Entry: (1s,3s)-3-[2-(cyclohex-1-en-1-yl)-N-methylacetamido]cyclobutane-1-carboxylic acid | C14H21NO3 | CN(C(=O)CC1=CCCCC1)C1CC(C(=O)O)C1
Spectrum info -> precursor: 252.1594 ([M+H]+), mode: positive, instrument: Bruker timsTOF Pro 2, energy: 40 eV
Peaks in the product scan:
130.087 8 C6H12NO2+
123.080 4 C8H11O+
112.076 100 C6H10NO+
110.061 4 C6H8NO+
105.070 3 C8H9+
99.044 26 C5H7O2+
95.086 66 C7H11+
93.070 4 C7H9+
91.055 3 C7H7+
84.081 22 C5H10N+
81.070 22 C6H9+
81.033 12 C5H5O+
80.062 3 C6H8+
79.055 18 C6H7+
77.038 4 C6H5+
71.049 9 C4H7O+
CCS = 163.1
